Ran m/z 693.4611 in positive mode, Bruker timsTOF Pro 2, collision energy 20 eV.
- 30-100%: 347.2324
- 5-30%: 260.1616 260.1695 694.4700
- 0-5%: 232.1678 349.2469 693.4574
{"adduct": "[2M+H]+", "formula": "C20H30N2O3", "fragments": "347.2324 C20H31N2O3+", "groups": "amide, alcohol, pyrrolidine", "smiles": "C1C2CC3CC(C2)CC1(C(=O)N1CCCC1C(=O)N1CCC(O)C1)C3", "name": "(3S)-1-[1-(adamantane-1-carbonyl)pyrrolidine-2-carbonyl]pyrrolidin-3-ol"}
